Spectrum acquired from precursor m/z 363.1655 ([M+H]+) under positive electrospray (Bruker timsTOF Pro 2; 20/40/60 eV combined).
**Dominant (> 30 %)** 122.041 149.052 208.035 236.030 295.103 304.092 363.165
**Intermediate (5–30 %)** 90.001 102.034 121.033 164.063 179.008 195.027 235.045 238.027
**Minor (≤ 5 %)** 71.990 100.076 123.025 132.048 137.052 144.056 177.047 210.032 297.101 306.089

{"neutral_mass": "362.1577", "precursor_ion": "C18H24FN4OS+", "fragments": "304.092 C15H15FN3OS+, 295.103 C13H16FN4OS+, 236.030 C10H7FN3OS+, 208.035 C9H7FN3S+, 179.008 C8H4FN2S+", "formula": "C18H23FN4OS", "rdbe": "9", "groups": "amide; thioether; benzene ring; aryl fluoride", "smiles": "CC(C)NC(=O)CSc1nnc(-c2ccccc2F)n1C1CCCC1", "name": "2-{[4-cyclopentyl-5-(2-fluorophenyl)-4H-1,2,4-triazol-3-yl]sulfanyl}-N-(propan-2-yl)acetamide"}
